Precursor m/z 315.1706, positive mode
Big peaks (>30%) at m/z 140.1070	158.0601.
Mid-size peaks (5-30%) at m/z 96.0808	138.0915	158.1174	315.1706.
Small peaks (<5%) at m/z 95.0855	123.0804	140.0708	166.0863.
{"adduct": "[M+H]+", "neutral_mass": "314.1630", "formula": "C18H22N2O3", "fragments": "166.0863 C9H12NO2+; 158.1174 C8H16NO2+; 158.0601 C10H8NO+; 140.1070 C8H14NO+; 138.0915 C8H12NO+; 96.0808 C6H10N+", "rdbe": "9", "smiles": "Cc1[nH]c2ccccc2c1C(=O)N1CCCC(CCC(=O)O)C1", "instrument": "Orbitrap ID-X", "collision_energy": "30% (normalized)"}
